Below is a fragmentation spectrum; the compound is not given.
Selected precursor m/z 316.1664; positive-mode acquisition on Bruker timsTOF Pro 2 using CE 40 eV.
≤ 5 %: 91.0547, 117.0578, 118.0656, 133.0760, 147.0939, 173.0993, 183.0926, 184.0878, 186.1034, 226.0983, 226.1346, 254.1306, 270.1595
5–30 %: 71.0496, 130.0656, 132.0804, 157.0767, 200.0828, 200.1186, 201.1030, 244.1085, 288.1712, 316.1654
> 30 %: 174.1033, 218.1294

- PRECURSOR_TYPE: [M+H]+
- Which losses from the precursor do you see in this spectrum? CO (carbon monoxide) to 288.1712
- Formula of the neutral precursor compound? C17H21N3O3
- Functional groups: amide, alcohol, benzene ring, pyrazole
- Write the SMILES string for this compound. Cc1ccccc1-c1cc(NC(=O)C2CCCO2)n(CCO)n1
